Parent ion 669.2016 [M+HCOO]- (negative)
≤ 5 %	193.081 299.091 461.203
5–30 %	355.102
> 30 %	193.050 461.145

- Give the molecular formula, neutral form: C29H36O15
- Identity: Bletilloside A
- Give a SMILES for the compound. COc1cc(C=CC(=O)OCc2ccc(OC3OC(CO)C(O)C(O)C3O)cc2)ccc1OC1OC(CO)C(O)C(O)C1O
- Which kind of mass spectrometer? Orbitrap ID-X
- CE: 20% (normalized)
